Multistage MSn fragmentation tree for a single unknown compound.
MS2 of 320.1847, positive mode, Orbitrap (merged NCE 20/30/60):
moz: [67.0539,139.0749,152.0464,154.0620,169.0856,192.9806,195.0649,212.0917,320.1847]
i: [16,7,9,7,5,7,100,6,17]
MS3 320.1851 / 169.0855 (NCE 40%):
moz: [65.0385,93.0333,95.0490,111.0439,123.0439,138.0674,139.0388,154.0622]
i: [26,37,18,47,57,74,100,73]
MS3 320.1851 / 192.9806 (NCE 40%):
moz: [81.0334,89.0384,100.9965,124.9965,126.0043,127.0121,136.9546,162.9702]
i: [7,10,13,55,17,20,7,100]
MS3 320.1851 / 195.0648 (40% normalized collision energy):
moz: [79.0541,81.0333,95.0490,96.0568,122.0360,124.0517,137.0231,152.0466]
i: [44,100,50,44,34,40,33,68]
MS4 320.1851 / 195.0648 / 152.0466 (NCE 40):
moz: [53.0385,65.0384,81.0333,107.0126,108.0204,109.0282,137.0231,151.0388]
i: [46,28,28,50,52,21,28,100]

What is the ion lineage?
C18H26NO4+, minus C9H13NO gives C9H13O3+
C18H26NO4+, minus C8H15N gives C10H11O4+, minus C2H3O gives C8H8O3+
1. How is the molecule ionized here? [M+H]+
2. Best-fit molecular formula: C18H25NO4
3. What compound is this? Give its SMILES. COc1cc(C(=O)NCCC2=CCCCC2)cc(OC)c1OC
